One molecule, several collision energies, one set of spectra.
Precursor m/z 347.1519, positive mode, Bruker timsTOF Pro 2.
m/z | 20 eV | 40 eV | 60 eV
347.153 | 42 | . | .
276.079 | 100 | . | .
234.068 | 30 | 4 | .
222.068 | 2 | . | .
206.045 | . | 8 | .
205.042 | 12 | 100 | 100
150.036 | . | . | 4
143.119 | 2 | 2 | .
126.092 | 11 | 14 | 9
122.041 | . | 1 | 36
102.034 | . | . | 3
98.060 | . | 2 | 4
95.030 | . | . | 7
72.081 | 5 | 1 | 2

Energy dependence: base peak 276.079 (C13H11FN3O3+) at low CE -> 205.042 (C10H6FN2O2+) at high CE.
1. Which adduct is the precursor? [M+H]+
2. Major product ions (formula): 276.079 C13H11FN3O3+; 234.068 C11H9FN3O2+; 205.042 C10H6FN2O2+; 126.092 C7H12NO+
3. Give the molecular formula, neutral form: C17H19FN4O3
4. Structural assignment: O=C(NCCC(=O)N1CCCC1)c1nn(-c2ccccc2F)cc1O
